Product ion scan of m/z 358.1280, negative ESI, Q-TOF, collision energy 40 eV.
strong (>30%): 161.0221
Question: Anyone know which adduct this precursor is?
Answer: [M-H]-
Question: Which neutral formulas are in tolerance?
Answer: C17H20F3NO4 (+2.3 ppm), C19H21NO6 (-4.5 ppm), C20H25NOS2 (-6.9 ppm), C16H26NO4PS (+9.1 ppm); 71 CHNOPSFCl formulas within 10 ppm
Question: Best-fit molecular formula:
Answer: C17H20F3NO4
Question: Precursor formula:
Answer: C17H19F3NO4-
Question: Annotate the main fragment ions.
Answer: 161.0221 C7H4F3O-
Question: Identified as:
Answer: methyl 1-{2-[2-(trifluoromethyl)phenoxy]acetamido}cyclohexane-1-carboxylate
Question: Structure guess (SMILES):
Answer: COC(=O)C1(NC(=O)COc2ccccc2C(F)(F)F)CCCCC1
